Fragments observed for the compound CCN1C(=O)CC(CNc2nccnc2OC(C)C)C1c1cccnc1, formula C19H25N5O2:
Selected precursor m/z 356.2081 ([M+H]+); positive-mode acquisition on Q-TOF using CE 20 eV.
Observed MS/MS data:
314.1619 : 999 <C16H20N5O2+>, 296.1514 : 192 <C16H18N5O+>, 191.1184 : 105 <C11H15N2O+>, 356.2086 : 82 <C19H26N5O2+>, 285.1355 : 25
